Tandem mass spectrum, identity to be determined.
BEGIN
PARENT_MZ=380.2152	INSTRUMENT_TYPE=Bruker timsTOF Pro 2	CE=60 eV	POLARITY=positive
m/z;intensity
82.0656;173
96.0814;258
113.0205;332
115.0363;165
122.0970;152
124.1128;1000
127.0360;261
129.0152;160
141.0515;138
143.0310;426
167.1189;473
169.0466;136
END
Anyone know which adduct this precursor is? [M+H]+. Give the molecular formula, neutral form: C20H27F2N3O2. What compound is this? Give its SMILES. O=C(NC1CCN(C2CC2)CC1)N1CCC(Oc2ccc(F)cc2F)CC1.
